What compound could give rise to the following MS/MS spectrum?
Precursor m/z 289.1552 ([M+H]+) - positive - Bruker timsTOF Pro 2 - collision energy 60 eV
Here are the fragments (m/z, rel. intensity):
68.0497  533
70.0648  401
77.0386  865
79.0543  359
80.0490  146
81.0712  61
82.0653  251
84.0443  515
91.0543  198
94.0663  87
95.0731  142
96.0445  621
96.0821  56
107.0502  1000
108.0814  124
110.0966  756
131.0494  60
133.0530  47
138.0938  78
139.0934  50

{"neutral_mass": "288.1474", "precursor_ion": "C16H21N2O3+", "fragments": "110.0966 C7H12N+, 107.0502 C7H7O+, 77.0386 C6H5+", "diagnostic_ions": "91.0543 = benzyl/tropylium, 77.0386 = phenyl, 70.0648 = pyrrolinium (proline/pyrrolidine immonium)", "formula": "C16H20N2O3", "rdbe": "8", "groups": "amide, lactam, phenol, benzene ring", "smiles": "C1C(C)C1N1CC(NC(=O)Cc2ccccc2O)CC1=O"}
